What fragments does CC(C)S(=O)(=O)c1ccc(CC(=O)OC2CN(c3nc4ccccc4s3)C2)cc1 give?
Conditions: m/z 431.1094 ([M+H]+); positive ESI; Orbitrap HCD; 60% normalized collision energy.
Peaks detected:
189.0481 999 C10H9N2S+
162.0371 242 C9H8NS+
149.0293 180
163.0324 64 C8H7N2S+
107.0490 49 C7H7O+
136.0215 44 C7H6NS+
151.0323 37 C7H7N2S+
130.0650 37
